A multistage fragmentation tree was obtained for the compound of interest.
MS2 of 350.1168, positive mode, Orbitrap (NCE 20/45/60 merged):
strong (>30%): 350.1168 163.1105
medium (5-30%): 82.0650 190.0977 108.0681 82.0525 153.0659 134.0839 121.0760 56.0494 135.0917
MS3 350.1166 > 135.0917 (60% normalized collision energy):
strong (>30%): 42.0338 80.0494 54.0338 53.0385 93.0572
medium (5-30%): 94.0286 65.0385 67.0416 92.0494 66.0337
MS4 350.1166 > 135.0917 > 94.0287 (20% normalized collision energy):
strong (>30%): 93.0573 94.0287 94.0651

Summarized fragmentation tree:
C16H20N3O4S+ -(C8H9NO4S)-> C8H11N2+
Q: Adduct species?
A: [M+H]+
Q: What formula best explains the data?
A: C16H19N3O4S
Q: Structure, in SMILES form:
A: Cc1[nH]c(C2CCN(S(=O)(=O)c3ccccc3)CC2)nc1C(=O)O
